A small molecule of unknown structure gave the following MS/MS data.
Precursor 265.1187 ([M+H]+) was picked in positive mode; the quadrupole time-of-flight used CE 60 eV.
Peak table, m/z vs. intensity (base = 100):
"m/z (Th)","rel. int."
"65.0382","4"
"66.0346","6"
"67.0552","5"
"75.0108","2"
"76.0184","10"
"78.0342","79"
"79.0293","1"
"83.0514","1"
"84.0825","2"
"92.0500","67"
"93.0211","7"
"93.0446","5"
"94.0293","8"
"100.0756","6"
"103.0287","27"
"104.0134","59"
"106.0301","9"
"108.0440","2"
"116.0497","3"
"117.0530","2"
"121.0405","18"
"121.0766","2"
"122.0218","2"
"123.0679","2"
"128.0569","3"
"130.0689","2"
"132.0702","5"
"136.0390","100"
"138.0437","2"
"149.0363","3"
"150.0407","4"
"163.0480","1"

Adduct [M+H]+ -> M = 265.1187 - 1.0073 = 264.1114 Da
17 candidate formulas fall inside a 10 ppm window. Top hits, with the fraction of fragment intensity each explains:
C13H16N2O4 +1.6 ppm, 97%
C14H12N6 -3.5 ppm, 65%
C7H17N6O3P +5.5 ppm, 71%
C14H17FN2S +6.7 ppm, 49%
C11H13FN6O -7.8 ppm, 98%
Tied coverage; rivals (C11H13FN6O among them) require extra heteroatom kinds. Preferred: C13H16N2O4, +1.6 ppm, RDBE 7.
Candidate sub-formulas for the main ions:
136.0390 C7H6NO2+, loss of C6H11NO2
121.0405 C6H5N2O+, loss of C7H12O3
106.0301 C6H4NO+, loss of C7H13NO3
104.0134 C6H2NO+, loss of C7H15NO3
103.0287 C6H3N2+, loss of C7H14O4
94.0293 C5H4NO+, loss of C8H13NO3
92.0500 C6H6N+, loss of C7H11NO4
78.0342 C5H4N+, loss of C8H13NO4
76.0184 C5H2N+, loss of C8H15NO4
Substructure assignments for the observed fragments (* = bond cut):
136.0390 *c1cccc(C(=O)OC)n1
121.0405 *NC(=O)c1cccc(*)n1
78.0342 *c1cccc(*)n1
76.0184 *c1cccc(*)n1
Spectrum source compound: COC(=O)c1cccc(C(=O)NC2CCOCC2)n1, C13H16N2O4.
